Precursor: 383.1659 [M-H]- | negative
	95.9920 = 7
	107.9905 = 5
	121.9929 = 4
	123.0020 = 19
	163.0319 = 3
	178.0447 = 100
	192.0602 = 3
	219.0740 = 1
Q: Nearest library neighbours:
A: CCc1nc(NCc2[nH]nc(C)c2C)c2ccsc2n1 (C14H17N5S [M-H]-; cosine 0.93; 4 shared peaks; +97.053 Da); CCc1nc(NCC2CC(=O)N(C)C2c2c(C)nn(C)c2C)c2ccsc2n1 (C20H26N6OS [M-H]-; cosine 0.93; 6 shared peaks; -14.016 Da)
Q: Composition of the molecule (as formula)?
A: C19H24N6OS
Q: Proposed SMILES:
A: CCc1nc(NCC2CC(=O)N(C)C2c2cnn(C)c2C)c2ccsc2n1
Q: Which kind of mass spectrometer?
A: Bruker timsTOF Pro 2
Q: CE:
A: 60 eV
Q: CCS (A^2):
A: 193.0
